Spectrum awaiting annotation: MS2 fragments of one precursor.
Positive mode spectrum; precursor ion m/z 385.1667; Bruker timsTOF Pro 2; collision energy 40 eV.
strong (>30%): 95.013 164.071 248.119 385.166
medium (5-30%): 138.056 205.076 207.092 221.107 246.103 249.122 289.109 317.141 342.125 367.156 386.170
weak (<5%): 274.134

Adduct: [M+H]+
Formula: C23H20N4O2
Smiles: O=C(c1ccco1)N1CCN(c2nnc(-c3ccccc3)c3ccccc23)CC1
